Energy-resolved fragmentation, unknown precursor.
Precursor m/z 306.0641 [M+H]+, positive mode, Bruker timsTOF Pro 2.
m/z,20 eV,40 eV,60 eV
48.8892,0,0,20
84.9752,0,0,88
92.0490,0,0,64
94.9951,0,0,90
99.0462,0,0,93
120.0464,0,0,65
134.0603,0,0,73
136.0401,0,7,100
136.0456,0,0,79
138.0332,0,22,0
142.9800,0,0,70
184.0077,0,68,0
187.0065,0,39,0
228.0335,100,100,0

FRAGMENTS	228.0335 C9H10NO4S+; 187.0065 C7H7O4S+; 184.0077 C7H6NO3S+
FORMULA	C11H15NO7S
SMILES	COC(=O)c1c(C)oc(C)c1S(=O)(=O)NC(C)C(=O)O
NAME	(2R)-2-[4-(methoxycarbonyl)-2,5-dimethylfuran-3-sulfonamido]propanoic acid
